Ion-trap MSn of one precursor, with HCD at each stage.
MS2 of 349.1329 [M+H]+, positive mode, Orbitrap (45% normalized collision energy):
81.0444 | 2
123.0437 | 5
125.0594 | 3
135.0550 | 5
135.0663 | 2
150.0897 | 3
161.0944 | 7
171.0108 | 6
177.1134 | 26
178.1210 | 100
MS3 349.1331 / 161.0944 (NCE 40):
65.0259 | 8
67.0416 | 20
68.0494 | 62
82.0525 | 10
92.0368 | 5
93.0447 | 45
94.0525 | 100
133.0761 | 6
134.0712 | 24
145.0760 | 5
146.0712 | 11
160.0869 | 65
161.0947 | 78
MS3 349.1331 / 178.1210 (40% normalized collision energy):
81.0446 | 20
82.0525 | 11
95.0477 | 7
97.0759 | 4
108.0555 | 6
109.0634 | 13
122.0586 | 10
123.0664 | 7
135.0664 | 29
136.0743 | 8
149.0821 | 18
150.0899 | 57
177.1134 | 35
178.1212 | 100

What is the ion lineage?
C16H21N4O3S+, minus C7H10NO3S gives C9H11N3+
C16H21N4O3S+, minus C7H7O3S gives C9H14N4+
Formula	C16H20N4O3S
Smiles	COc1ccc(S(=O)(=O)NCc2ccnc(N3CCCC3)n2)cc1
